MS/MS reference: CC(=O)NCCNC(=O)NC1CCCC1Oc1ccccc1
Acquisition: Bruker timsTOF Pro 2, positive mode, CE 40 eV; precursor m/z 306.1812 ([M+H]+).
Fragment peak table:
86.0609	100	C4H8NO+
87.0560	59	C3H7N2O+
84.0815	37	C5H10N+
107.0499	8	C7H7O+
178.1227	6	C11H16NO+
103.0868	4	C4H11N2O+
161.0961	4	C11H13O+
95.0497	3	C6H7O+
153.1037	2	C8H13N2O+
